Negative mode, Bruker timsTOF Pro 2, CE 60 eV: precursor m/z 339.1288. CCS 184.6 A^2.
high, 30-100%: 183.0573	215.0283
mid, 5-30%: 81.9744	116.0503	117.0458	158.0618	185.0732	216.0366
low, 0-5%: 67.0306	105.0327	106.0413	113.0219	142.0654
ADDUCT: [M-H]-
FORMULA: C18H20N4OS
SMILES: Cc1c(-c2ccccc2)[nH]c(SCc2nccn2C(C)C)nc1=O
